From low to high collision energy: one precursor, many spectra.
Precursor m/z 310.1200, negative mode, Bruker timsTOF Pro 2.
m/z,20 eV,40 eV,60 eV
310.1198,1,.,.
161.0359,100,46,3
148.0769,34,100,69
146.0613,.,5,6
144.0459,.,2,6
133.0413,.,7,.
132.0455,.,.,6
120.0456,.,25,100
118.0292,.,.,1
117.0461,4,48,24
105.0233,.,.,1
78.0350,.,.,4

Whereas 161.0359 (C8H5N2O2-) is the most intense fragment under gentle conditions, 120.0456 (C7H6NO-) prevails under harsh ones.
Q: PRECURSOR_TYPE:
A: [M-H]-
Q: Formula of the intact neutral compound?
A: C17H17N3O3
Q: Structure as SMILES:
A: O=C(NCC(=O)N1CCCc2cccc(O)c21)c1cccnc1
